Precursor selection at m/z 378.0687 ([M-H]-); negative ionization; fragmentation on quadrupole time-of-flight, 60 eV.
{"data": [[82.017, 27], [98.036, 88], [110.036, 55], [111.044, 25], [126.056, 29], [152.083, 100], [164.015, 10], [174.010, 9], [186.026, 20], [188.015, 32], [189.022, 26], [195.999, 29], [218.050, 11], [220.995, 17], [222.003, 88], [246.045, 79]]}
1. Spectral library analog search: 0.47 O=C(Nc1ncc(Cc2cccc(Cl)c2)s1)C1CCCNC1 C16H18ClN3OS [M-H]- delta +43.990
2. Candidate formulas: C17H18ClN3O3S (+0.6 ppm), C14H22Cl2F3NOS (+2.2 ppm), C13H13F4N5O2S (+8.9 ppm); 153 CHNOPSFCl formulas within 10 ppm
3. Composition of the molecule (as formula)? C17H18ClN3O3S
4. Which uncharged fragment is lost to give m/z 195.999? C8H10N2O3
5. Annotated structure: Cc1sc(NC(=O)CN2CCC(C(=O)O)C2)nc1-c1ccc(Cl)cc1
